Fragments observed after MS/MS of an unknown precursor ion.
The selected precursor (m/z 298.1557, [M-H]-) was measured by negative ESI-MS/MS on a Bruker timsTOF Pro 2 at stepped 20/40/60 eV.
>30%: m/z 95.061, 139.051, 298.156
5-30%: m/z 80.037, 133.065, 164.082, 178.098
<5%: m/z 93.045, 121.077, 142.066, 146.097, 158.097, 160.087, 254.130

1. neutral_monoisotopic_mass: 299.1634
2. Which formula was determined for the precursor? C17H20N3O2-
3. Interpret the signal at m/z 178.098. C9H12N3O-
4. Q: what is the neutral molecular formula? C17H21N3O2
5. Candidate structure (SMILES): CCc1nc[nH]c1C(=O)N1CCOC(C)(c2ccccc2)C1
